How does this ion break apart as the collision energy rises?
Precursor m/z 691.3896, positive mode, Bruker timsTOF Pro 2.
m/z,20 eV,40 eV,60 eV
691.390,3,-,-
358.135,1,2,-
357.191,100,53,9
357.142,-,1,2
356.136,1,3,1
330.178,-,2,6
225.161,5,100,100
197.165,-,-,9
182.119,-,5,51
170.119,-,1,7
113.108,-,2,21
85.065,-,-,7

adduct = [2M+Na]+
fragments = 357.191 C17H26N4NaO3+; 182.119 C10H16NO2+; 113.108 C6H13N2+
formula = C17H26N4O3
smiles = C1CN(Cc2noc(C3CC3)n2)CCCN1C(=O)C1OCCC1C
